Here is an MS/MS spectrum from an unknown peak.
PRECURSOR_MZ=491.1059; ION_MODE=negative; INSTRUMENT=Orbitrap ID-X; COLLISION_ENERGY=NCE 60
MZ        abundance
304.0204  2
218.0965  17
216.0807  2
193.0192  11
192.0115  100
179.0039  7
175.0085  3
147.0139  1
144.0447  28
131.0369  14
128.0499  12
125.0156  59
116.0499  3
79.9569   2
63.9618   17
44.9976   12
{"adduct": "[M+HCOO]-", "formula": "C22H23ClN2O4S", "groups": "amide; benzene ring; indole; aryl chloride", "smiles": "O=C(Cn1cc(S(=O)(=O)Cc2ccccc2Cl)c2ccccc21)NCC1CCCO1"}
